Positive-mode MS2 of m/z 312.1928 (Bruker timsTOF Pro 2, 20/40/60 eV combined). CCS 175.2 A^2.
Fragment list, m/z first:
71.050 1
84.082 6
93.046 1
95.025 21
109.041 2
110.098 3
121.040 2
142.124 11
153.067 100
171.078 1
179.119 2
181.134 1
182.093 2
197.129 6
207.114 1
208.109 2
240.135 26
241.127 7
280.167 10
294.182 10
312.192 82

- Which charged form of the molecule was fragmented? [M+H]+
- Calc. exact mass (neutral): 311.1845
- Propose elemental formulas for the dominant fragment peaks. 240.135 C11H18N3O3+, 153.067 C7H9N2O2+, 95.025 C4H3N2O+
- Determine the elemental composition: C15H25N3O4
- What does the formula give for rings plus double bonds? 5
- Notes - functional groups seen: amide; methoxy; morpholine; pyrazole
- Output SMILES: COCCn1ccc(C(=O)N2CC(COC)OC(C)(C)C2)n1
